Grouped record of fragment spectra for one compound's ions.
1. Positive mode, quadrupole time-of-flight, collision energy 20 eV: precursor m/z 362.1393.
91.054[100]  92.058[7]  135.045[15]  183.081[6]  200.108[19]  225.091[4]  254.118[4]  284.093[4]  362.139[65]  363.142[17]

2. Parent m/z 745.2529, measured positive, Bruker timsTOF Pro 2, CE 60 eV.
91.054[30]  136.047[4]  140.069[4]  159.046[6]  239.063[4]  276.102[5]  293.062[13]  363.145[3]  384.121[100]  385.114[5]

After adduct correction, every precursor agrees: 361.1320 from 362.1393 as [M+H]+; 361.1318 from 745.2529 as [2M+Na]+.
Formula: C22H19NO4
Fragment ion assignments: from the [M+H]+ precursor, 254.118 C16H16NO2+, 200.108 C13H14NO+, 183.081 C13H11O+, 135.045 C8H7O2+, 91.054 C7H7+
Structural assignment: O=C(Nc1ccc(OCc2ccccc2)cc1)C1COc2ccccc2O1
Putative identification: N-[4-(benzyloxy)phenyl]-2,3-dihydro-1,4-benzodioxine-2-carboxamide
